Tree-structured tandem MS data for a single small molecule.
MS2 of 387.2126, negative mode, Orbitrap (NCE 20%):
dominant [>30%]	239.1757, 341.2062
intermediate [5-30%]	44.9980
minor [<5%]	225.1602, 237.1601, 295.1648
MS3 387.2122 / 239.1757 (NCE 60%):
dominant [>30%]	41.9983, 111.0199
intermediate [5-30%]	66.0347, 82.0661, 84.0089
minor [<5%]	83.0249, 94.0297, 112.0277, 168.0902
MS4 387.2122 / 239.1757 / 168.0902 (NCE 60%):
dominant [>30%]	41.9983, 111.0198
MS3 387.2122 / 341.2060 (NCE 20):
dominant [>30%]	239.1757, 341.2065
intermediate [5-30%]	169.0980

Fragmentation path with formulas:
C18H31N2O7-, minus C5H8O5 gives C13H23N2O2-, minus C5H11 gives C8H12N2O2-
C18H31N2O7-, minus CH2O2 gives C17H29N2O5-
{"adduct": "[M+HCOO]-", "formula": "C17H30N2O5", "smiles": "CCOC(=O)C1OC1C(=O)NC(CC(C)C)C(=O)NCCC(C)C", "name": "Aloxistatin"}
